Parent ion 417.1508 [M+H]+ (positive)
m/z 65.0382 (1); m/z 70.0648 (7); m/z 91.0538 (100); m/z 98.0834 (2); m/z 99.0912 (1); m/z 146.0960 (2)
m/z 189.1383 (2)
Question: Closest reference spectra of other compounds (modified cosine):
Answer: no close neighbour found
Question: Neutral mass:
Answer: 416.1431
Question: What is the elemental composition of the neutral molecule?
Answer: C19H21FN6O2S
Question: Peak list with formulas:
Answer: 91.0538 C7H7+; 70.0648 C4H8N+
Question: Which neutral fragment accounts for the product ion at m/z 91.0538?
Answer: C12H15FN6O2S
Question: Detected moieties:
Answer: tertiary amine, sulfonamide, benzene ring, piperazine, aryl fluoride
Question: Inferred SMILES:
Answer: O=S(=O)(Cc1ccccc1)N1CCN(Cc2nnnn2-c2cccc(F)c2)CC1
Question: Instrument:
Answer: Orbitrap ID-X
Question: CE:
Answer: NCE 60
